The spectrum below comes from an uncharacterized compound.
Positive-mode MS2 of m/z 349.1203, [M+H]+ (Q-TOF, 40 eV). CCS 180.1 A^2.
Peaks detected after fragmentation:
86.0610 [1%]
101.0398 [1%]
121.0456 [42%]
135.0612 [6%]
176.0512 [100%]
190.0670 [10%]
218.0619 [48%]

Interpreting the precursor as [M+H]+ gives M = 349.1203 - 1.0073, i.e. 348.1130 Da.
Formula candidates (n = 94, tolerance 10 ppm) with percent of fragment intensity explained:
C14H18F2N2O6 -0.8 ppm, 100%
C18H13FN6O -1.3 ppm, 100%
C17H17FN2O5 +2.5 ppm, 100%
C13H16N8O2S +3.8 ppm, 100%
Fragment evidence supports C17H17FN2O5 and C14H18F2N2O6 equally; accepted formula C17H17FN2O5 at +2.5 ppm with RDBE 10.
Key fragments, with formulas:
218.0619 C12H9FNO2+, loss of C5H9NO3
190.0670 C11H9FNO+, loss of C6H9NO4
176.0512 C10H7FNO+, loss of C7H11NO4
Assign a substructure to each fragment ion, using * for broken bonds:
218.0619 *C(=O)CCc1ncc(-c2ccccc2F)o1
190.0670 *CCc1ncc(-c2ccccc2F)o1
176.0512 *Cc1ncc(-c2ccccc2F)o1
The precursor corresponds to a C17H17FN2O5 species with structure O=C(O)C1COCCN1C(=O)CCc1ncc(-c2ccccc2F)o1.
